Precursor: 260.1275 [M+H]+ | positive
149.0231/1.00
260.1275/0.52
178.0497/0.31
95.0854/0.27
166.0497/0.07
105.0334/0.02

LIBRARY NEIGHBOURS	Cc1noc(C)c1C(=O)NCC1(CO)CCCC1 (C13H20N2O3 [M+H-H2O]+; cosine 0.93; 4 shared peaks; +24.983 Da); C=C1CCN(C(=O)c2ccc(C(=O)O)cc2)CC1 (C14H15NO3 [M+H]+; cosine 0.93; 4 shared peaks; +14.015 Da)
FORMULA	C15H17NO3
PRECURSOR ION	C15H18NO3+
RDBE	8
SMILES	CC1(C)C2CN(C(=O)c3ccc(C(=O)O)cc3)CC21
INSTRUMENT	Orbitrap ID-X
COLLISION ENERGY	NCE 20
